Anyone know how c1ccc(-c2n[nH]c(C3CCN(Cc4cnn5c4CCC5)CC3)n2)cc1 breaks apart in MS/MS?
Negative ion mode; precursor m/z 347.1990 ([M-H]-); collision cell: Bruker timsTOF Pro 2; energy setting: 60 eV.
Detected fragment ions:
m/z;Abund
170.072;100
184.087;11
209.081;4
225.111;5
227.131;21
227.141;6
Ion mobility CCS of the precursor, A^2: 216.6
